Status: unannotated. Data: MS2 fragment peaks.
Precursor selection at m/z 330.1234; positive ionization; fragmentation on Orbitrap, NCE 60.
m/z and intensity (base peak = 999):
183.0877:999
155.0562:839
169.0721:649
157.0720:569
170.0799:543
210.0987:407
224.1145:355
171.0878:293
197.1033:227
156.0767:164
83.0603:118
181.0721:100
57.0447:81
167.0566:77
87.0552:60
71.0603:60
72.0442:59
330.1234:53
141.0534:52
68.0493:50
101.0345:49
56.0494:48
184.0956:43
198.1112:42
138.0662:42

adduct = [M+H]+
formula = C12H19N5O4S
groups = methoxy; aniline nitrogen; sulfonamide; piperazine
smiles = COc1nc(OC)nc(N2CCN(S(=O)(=O)C3CC3)CC2)n1
